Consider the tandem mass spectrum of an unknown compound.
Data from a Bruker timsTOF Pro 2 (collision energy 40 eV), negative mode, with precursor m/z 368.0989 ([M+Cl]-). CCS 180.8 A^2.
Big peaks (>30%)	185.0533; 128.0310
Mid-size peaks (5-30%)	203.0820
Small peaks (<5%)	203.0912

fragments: 203.0820 C11H11N2O2-, 185.0533 C8H7F2N2O-, 128.0310 C6H4F2N-
formula: C17H17F2N3O2
rdbe: 10
smiles: Cc1ccc(CNC(=O)NCC(=O)Nc2ccc(F)c(F)c2)cc1
